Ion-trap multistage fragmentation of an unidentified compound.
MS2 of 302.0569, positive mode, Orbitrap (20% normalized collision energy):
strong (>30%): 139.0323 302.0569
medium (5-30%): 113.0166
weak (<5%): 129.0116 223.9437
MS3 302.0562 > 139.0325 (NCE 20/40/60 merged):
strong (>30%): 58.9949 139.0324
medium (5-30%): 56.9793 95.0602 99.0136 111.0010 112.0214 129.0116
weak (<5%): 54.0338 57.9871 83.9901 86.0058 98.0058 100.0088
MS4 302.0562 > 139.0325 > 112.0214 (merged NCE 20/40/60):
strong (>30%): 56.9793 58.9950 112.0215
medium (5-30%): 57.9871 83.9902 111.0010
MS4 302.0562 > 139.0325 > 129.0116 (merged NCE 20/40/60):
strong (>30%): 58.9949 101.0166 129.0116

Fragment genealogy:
C12H11F3N3OS+ -(C6H4F3NO)-> C6H7N2S+ -(CHN)-> C5H6NS+
Question: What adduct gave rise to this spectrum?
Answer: [M+H]+
Question: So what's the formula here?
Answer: C12H10F3N3OS
Question: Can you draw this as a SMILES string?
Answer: FC(F)(F)c1cc(OC2CN(c3nccs3)C2)ccn1
